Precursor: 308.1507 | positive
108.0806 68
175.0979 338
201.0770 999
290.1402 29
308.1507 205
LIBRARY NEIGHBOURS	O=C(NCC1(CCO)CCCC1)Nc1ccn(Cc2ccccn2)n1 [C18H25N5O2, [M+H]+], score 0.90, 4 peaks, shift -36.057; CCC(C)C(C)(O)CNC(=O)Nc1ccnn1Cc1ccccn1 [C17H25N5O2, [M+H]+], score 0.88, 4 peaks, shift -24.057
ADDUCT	[M+H]+
CANDIDATE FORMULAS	C17H17N5O (+0.4 ppm), C11H22ClF4N3 (-1.4 ppm), C14H26FNOS2 (-1.8 ppm); 11 CHNOPSFCl formulas within 5 ppm
FORMULA	C17H17N5O
SMILES	Cc1ccc(NC(=O)Nc2cccn3nc(C4CC4)nc23)cc1
NAME	3-{2-CYCLOPROPYL-[1,2,4]TRIAZOLO[1,5-A]PYRIDIN-8-YL}-1-(4-METHYLPHENYL)UREA
INSTRUMENT	Orbitrap ID-X
COLLISION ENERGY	30% (normalized)
